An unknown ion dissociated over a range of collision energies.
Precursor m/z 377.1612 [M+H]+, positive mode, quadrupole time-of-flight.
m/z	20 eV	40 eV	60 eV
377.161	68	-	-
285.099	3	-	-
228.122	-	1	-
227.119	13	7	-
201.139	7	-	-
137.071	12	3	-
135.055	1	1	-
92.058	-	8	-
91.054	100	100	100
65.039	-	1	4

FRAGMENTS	227.119 C14H15N2O+, 137.071 C7H9N2O+, 91.054 C7H7+
FORMULA	C21H20N4O3
SMILES	CC(C)c1c(C(=O)Nc2ccc3oc(=O)[nH]c3c2)cnn1Cc1ccccc1
